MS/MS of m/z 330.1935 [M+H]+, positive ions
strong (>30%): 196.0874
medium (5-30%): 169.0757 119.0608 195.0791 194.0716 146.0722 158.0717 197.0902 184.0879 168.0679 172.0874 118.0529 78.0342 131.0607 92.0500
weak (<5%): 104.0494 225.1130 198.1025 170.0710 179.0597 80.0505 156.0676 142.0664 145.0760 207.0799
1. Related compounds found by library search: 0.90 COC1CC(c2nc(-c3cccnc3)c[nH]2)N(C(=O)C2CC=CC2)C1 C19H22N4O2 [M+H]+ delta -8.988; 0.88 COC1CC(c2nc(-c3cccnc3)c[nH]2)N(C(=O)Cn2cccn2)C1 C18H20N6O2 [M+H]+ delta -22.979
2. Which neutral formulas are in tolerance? C14H24FN5O3 (-0.3 ppm), C12H26F3N5S (+0.4 ppm), C15H28N3O3P (-1.8 ppm), C17H23N5O2 (+3.2 ppm), C14H24F5N3 (-8.6 ppm); 25 CHNOPSFCl formulas within 10 ppm
3. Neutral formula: C17H23N5O2
4. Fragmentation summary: 196.0874 C12H10N3+; 169.0757 C11H9N2+; 119.0608 C7H7N2+
5. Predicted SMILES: COC1CC(c2nc(-c3cccnc3)c[nH]2)N(C(=O)CN(C)C)C1
6. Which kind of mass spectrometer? Bruker timsTOF Pro 2
7. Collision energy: 60 eV
8. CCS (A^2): 174.7
